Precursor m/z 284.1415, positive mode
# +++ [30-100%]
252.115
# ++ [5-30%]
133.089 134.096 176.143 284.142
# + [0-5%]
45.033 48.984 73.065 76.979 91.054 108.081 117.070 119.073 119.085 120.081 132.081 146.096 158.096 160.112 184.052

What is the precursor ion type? [M+H]+. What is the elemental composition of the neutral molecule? C15H22ClNO2. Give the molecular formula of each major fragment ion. 252.115 C14H19ClNO+, 176.143 C12H18N+, 146.096 C10H12N+, 134.096 C9H12N+, 133.089 C9H11N+. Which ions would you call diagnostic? 91.054 = benzyl/tropylium. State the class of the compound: Anilides. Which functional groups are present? amide; methoxy; benzene ring. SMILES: CCc1cccc(C)c1N(C(=O)CCl)C(C)COC. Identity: Metolachlor. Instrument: Orbitrap ID-X. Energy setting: merged NCE 15/20/60.
